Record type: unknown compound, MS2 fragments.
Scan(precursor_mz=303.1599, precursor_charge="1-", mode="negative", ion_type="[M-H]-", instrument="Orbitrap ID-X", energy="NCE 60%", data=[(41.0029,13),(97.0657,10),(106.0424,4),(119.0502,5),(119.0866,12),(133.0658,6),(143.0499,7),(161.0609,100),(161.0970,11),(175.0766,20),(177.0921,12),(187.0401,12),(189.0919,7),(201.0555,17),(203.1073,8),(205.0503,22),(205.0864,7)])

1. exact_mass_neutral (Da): 304.1675
2. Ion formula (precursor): C18H23O4-
3. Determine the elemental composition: C18H24O4
4. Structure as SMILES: CC=CCCC1Cc2cc(O)c(CCCC)c(O)c2C(=O)O1
5. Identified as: (R)-7-butyl-6,8-dihydroxy-3-[(3E)-pent-3-en-1-yl]-3,4-dihydroisochromen-1-one
6. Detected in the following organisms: Crassocephalum crepidioides
